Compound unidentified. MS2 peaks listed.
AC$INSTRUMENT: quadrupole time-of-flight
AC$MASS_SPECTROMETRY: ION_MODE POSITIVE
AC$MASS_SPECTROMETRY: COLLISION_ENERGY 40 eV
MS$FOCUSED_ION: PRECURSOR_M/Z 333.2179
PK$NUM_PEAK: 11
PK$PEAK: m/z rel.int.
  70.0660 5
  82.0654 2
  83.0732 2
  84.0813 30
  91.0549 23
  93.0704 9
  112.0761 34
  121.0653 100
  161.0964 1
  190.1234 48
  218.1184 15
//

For [M+H]+ the neutral molecule weighs 333.2179 - 1.0073 = 332.2106.
Mass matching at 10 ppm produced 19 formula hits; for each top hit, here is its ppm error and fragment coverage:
C12H28N8OS -0.2 ppm, 75%
C19H28N2O3 +1.9 ppm, 98%
C12H25FN8O2 +6.5 ppm, 80%
C15H24N8O +10.0 ppm, 93%
Selected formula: C19H28N2O3 (error +1.9 ppm, RDBE 7).
Sub-formulas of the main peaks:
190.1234 C12H16NO+, loss of C7H13NO2
121.0653 C8H9O+, loss of C11H20N2O2
112.0761 C6H10NO+, loss of C13H19NO2
91.0549 C7H7+, loss of C12H22N2O3; benzyl/tropylium
84.0813 C5H10N+, loss of C14H19NO3
The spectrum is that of 2-[2-({[(1-hydroxycyclopentyl)methyl]amino}methyl)phenoxy]-1-(pyrrolidin-1-yl)ethan-1-one, C19H28N2O3, SMILES C1CCCC1(O)CNCc1ccccc1OCC(=O)N1CCCC1.
